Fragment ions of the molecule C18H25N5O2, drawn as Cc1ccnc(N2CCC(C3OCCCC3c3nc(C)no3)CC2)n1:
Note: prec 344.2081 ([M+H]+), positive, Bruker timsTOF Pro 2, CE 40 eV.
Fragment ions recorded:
122.0721 1.00 <C6H8N3+>, 344.2087 0.22 <C18H26N5O2+>, 136.0878 0.19 <C7H10N3+>, 188.1192 0.17 <C11H14N3+>, 174.1036 0.12 <C10H12N3+>, 148.0878 0.07 <C8H10N3+>, 110.0719 0.07 <C5H8N3+>, 223.1447 0.05 <C12H19N2O2+>, 111.0563 0.04 <C5H7N2O+>, 93.0454 0.04 <C5H5N2+>, 287.1874 0.04, 176.1189 0.04 <C10H14N3+>, 186.1030 0.03 <C11H12N3+>, 105.0708 0.03 <C8H9+>, 260.1764 0.03 <C15H22N3O+>, 270.1616 0.02, 91.0552 0.02 <C7H7+>, 133.1017 0.02 <C10H13+>
CCS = 186.2
